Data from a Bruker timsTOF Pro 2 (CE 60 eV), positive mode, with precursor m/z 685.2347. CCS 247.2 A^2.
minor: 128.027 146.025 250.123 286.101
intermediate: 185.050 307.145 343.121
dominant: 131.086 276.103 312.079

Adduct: [2M+H]+
Formula: C19H19ClN2O2
Smiles: N(C)C(=O)c1ccc(Cl)c(NC(=O)C2CCCc3ccccc32)c1
Name: N-[2-chloro-5-(methylcarbamoyl)phenyl]-1,2,3,4-tetrahydronaphthalene-1-carboxamide
